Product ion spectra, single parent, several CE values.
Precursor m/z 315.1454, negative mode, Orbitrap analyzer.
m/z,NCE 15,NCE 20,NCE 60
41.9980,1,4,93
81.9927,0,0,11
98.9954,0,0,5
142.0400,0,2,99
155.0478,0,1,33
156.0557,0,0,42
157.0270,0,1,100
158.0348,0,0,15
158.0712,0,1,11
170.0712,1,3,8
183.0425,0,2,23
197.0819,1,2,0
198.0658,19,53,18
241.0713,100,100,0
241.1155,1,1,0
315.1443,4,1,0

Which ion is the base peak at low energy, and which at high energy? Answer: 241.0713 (C12H9N4O2-) and 157.0270 (C8H3N3O-), respectively.
Q: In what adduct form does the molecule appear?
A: [M-H]-
Q: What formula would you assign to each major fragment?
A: 241.0713 C12H9N4O2-, 183.0425 C10H5N3O-, 158.0712 C9H8N3-, 158.0348 C8H4N3O-, 157.0270 C8H3N3O-, 156.0557 C9H6N3-, 155.0478 C9H5N3-, 142.0400 C8H4N3-
Q: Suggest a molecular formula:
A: C16H20N4O3
Q: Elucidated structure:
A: CC1Nc2cc(C#N)ccc2NC(=O)C1NC(=O)OC(C)(C)C
